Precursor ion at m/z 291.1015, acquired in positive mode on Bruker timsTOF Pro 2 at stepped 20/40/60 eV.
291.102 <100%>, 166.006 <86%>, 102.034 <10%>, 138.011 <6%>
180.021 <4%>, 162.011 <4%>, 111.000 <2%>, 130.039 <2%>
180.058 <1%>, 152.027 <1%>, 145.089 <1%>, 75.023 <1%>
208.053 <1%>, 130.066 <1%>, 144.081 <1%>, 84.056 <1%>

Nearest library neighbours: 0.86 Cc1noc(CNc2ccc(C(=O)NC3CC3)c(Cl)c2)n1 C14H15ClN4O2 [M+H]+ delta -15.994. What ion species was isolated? [M+H]+. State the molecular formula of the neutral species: C14H15ClN4O. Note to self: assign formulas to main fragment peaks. 180.021 C9H7ClNO+, 166.006 C8H5ClNO+, 162.011 C9H5ClN+, 138.011 C7H5ClN+, 102.034 C7H4N+. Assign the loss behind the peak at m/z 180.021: C5H9N3. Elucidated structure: C(=O)(c1cnnn1C)N1CCCCc2ccc(Cl)cc21.
